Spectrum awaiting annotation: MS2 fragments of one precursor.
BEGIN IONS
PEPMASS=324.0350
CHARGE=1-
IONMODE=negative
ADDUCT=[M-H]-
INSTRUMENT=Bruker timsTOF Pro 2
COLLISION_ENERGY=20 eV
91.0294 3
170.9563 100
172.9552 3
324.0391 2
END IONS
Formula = C13H16BrN3O2
Smiles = CC1(C)OCC2CC21NC(=O)Nc1ccncc1Br
